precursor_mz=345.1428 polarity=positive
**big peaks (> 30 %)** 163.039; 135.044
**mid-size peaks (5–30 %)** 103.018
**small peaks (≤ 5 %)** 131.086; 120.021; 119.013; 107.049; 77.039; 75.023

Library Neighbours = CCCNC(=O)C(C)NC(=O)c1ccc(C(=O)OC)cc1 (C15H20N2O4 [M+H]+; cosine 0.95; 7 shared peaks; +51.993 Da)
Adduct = [M+H]+
Candidate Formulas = C16H19F3N2O3 (+2.2 ppm), C9H25ClN8S2 (+6.7 ppm), C13H23F3N2O3S (-7.6 ppm), C15H27ClF2O2S (-9.6 ppm); 72 CHNOPSFCl formulas within 10 ppm
Formula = C16H19F3N2O3
Fragments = 163.039 C9H7O3+; 135.044 C8H7O2+; 120.021 C7H4O2+; 103.018 C7H3O+
Diagnostic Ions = 77.039 = phenyl
Smiles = COC(=O)c1ccc(C(=O)N2CCN(C(C)C(F)(F)F)CC2)cc1
Instrument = Bruker timsTOF Pro 2
Collision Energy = 40 eV
Ccs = 181.2
